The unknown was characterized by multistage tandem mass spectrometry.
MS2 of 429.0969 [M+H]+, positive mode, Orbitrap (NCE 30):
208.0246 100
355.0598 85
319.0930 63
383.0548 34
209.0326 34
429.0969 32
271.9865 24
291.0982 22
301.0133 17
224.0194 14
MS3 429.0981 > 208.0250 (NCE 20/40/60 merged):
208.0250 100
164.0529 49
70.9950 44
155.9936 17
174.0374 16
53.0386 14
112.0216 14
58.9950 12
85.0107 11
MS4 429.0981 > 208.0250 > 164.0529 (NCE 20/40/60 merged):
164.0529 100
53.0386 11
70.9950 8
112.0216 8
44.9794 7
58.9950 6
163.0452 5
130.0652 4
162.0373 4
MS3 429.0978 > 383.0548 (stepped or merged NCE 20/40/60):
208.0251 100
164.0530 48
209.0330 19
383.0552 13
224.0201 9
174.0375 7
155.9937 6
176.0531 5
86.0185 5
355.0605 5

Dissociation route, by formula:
C18H25N2O4S3+ -(C8H15NO4S)-> C10H10NS2+ -(CS)-> C9H10NS+
C18H25N2O4S3+ -(C2H6O)-> C16H19N2O3S3+
{"formula": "C18H24N2O4S3", "name": "ETHYL 1-{[5-(4,5-DIMETHYL-1,3-THIAZOL-2-YL)-2-METHYLTHIOPHEN-3-YL]SULFONYL}PIPERIDINE-3-CARBOXYLATE", "smiles": "O=S(=O)(c1cc(-c2nc(C)c(C)s2)sc1C)N1CCCC(C(=O)OCC)C1"}
